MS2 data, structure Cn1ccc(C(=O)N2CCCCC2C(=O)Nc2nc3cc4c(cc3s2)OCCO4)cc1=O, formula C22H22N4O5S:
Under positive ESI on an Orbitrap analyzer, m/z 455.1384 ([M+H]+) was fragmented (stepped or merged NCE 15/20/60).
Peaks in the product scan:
247.1079 100
136.0391 86
219.1130 39
80.0492 14
126.0546 9
108.0441 4
